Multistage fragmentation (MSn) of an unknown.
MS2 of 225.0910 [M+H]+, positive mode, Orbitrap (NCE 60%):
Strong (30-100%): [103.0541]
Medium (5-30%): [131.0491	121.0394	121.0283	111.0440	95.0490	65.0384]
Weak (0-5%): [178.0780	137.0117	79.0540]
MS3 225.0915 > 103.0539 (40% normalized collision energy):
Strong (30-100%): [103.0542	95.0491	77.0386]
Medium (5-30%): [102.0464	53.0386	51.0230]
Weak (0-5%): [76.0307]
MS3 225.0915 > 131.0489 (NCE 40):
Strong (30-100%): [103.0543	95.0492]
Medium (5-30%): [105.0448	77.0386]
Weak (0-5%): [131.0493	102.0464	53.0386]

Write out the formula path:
C15H13O2+ -(C7H6O2)-> C8H7+
C15H13O2+ -(C6H6O)-> C9H7O+
Based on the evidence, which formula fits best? C15H12O2
Class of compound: Chalcones and dihydrochalcones
Can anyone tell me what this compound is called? 4'-Hydroxychalcone
Structure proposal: O=C(C=Cc1ccccc1)c1ccc(O)cc1
